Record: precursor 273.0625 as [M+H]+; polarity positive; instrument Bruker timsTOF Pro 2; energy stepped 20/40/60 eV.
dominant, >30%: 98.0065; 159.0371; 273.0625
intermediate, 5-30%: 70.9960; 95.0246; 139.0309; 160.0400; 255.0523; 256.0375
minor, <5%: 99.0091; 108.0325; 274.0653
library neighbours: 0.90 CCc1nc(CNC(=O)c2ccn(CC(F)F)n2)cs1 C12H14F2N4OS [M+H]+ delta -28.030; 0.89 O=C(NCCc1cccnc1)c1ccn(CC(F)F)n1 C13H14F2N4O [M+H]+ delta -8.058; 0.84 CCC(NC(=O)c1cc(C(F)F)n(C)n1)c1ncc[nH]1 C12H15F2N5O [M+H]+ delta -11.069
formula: C10H10F2N4OS
fragments: 256.0375 C10H8F2N3OS+, 159.0371 C6H5F2N2O+, 98.0065 C4H4NS+
groups: amide, pyrazole, thiazole
smiles: C(=O)(NCc1cscn1)c1ccn(CC(F)F)n1
